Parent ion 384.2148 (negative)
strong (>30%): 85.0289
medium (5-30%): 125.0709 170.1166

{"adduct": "[M+HCOO]-", "formula": "C17H29N3O4", "fragments": "125.0709 C6H9N2O-, 85.0289 C4H5O2-", "smiles": "CC(=O)N1CCC(NC(=O)N2CC(C)(C)OC3(CCOC3)C2)CC1", "name": "N-(1-acetylpiperidin-4-yl)-7,7-dimethyl-2,6-dioxa-9-azaspiro[4.5]decane-9-carboxamide", "instrument": "Bruker timsTOF Pro 2", "collision_energy": "40 eV", "ccs": "196.2"}
